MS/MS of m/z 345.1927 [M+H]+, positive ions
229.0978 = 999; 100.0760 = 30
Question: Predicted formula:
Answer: C18H24N4O3
Question: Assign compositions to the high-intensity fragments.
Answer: 229.0978 C13H13N2O2+; 100.0760 C5H10NO+
Question: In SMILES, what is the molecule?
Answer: CC(C)c1cccc(-n2cc(O)c(C(=O)NCCC(=O)N(C)C)n2)c1
Question: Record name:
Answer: 3-({4-hydroxy-1-[3-(propan-2-yl)phenyl]-1H-pyrazol-3-yl}formamido)-N,N-dimethylpropanamide
Question: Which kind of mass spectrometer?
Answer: Bruker timsTOF Pro 2
Question: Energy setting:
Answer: 40 eV
Question: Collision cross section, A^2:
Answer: 195.7
